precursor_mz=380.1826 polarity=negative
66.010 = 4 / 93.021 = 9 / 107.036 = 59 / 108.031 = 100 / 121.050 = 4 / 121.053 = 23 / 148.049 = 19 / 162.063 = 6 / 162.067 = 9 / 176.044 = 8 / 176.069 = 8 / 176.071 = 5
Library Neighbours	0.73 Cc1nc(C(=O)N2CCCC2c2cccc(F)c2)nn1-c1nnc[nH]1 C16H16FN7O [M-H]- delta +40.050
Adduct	[M-H]-
Formula	C19H23N7O2
Smiles	Cc1nc(C(=O)NCC2(c3ccccc3OC)CCCC2)nn1-c1nnc[nH]1
Name	N-{[1-(2-methoxyphenyl)cyclopentyl]methyl}-5-methyl-1-(4H-1,2,4-triazol-3-yl)-1H-1,2,4-triazole-3-carboxamide
Instrument	Bruker timsTOF Pro 2
Collision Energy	60 eV
Ccs	195.6
